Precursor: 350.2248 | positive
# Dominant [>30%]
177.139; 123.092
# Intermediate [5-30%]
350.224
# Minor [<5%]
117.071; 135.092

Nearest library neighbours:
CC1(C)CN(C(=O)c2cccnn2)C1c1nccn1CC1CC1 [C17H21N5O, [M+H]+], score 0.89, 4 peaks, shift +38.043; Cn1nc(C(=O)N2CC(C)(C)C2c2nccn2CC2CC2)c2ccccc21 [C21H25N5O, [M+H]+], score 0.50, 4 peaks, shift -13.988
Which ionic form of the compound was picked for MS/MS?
[M+H]+
Neutral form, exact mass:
349.2166
Write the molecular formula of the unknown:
C19H28FN3O2
Interpreted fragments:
177.139 C11H17N2+; 123.092 C7H11N2+; 117.071 C6H10FO+
Which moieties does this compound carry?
amide; imidazole
Inferred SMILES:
CC1(C)CN(C(=O)C2(CF)CCOCC2)C1c1nccn1CC1CC1
Instrument:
Bruker timsTOF Pro 2
Collision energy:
stepped 20/40/60 eV
